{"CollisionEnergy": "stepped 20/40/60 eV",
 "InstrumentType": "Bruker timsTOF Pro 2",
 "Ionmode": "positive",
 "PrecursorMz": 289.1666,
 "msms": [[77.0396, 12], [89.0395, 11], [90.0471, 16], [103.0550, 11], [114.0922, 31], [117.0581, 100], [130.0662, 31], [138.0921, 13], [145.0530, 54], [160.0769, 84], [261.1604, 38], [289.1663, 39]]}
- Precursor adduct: [M+H]+
- Candidate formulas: C10H23F3N4S (-0.8 ppm), C7H22ClFN8O (+1.4 ppm), C15H20N4O2 (+2.4 ppm); 15 CHNOPSFCl formulas within 10 ppm
- MolecularFormula: C15H20N4O2
- Functional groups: methoxy, tertiary amine, benzene ring, morpholine
- Write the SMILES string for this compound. COc1cccc(-n2cc(CN3CCOCC3C)nn2)c1
